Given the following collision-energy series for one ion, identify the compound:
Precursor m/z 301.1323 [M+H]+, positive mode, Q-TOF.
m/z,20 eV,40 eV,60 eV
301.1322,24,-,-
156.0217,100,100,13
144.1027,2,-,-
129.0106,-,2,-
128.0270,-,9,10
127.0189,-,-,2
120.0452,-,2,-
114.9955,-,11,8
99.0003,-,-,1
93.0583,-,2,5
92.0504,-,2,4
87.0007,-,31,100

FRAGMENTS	156.0217 C7H7ClNO+
FORMULA	C14H21ClN2O3
SMILES	O(C)c1ncc(CN2CC(CO)OC(C)(C)C2)cc1Cl
